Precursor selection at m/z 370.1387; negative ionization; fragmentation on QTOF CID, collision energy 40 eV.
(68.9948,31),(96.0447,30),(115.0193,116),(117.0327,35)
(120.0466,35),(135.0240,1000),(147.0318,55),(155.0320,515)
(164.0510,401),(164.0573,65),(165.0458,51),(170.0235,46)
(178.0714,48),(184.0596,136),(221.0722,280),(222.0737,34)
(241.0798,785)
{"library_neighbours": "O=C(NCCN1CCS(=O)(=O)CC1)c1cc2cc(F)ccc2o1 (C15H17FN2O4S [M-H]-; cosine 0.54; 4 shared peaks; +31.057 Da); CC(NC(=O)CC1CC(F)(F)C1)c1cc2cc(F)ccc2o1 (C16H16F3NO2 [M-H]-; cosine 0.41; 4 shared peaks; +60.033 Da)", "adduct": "[M-H]-", "candidate_formulas": "C17H20F3N3O3 (+0.8 ppm), C20H22FN3OS (-2.1 ppm), C14H27ClFN3O3S (+3.8 ppm), C15H20ClF2N7 (+6.2 ppm); 80 CHNOPSFCl formulas within 10 ppm", "formula": "C17H20F3N3O3", "precursor_ion": "C17H19F3N3O3-", "fragments": "241.0798 C11H11F2N2O2-, 147.0318 C8H5NO2-, 117.0327 C8H5O-, 115.0193 C8H3O-, 68.9948 CF3-", "smiles": "Cc1noc(C)c1CN(C)C(=O)NCc1cccc(OCC(F)(F)F)c1"}
